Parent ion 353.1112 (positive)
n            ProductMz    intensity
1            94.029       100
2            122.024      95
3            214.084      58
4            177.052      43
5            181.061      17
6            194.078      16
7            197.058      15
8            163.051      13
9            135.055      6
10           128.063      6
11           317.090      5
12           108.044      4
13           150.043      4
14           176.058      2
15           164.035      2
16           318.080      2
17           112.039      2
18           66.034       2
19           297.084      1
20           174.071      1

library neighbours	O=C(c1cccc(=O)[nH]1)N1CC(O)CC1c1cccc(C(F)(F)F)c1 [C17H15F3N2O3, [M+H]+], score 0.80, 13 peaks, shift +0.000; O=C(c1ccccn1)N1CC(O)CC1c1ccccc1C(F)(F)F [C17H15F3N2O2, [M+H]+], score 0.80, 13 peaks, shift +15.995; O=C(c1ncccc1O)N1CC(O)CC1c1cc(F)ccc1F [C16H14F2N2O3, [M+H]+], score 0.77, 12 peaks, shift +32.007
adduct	[M+H]+
candidate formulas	C17H15F3N2O3 (+1.3 ppm), C12H18F6N2OS (-1.4 ppm), C10H21ClN8S2 (+5.7 ppm), C12H18F2N4O4S (+6.4 ppm), C15H14F6N2O (+8.2 ppm); 105 CHNOPSFCl formulas within 10 ppm
formula	C17H15F3N2O3
fragments	214.084 C11H11F3N+; 181.061 C8H9N2O3+; 177.052 C11H7F2+; 122.024 C6H4NO2+; 94.029 C5H4NO+
smiles	O=C(c1ncccc1O)N1CC(O)CC1c1ccc(C(F)(F)F)cc1
instrument	Bruker timsTOF Pro 2
collision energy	40 eV
ccs	174.4
